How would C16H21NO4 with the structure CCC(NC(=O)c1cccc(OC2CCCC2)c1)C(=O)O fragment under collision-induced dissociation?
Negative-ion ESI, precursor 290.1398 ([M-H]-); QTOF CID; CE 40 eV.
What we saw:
No.	m/z	intensidad [%]
1	92.026	100
2	93.034	5
3	121.029	6
4	122.036	3
5	161.097	43
6	176.072	28
7	178.086	17
8	246.149	6
